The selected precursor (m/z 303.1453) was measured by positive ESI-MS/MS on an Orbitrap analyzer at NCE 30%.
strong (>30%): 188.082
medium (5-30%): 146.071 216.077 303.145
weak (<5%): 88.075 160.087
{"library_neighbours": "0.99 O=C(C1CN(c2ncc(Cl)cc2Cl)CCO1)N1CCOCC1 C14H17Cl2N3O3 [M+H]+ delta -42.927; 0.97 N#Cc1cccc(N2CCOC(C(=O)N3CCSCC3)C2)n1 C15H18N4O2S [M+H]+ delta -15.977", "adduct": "[M+H]+", "formula": "C15H18N4O3", "fragments": "216.077 C11H10N3O2+; 188.082 C10H10N3O+; 160.087 C9H10N3+; 146.071 C8H8N3+; 88.075 C4H10NO+", "groups": "amide, nitrile, pyridine, morpholine", "smiles": "N#Cc1ccnc(N2CCOC(C(=O)N3CCOCC3)C2)c1"}
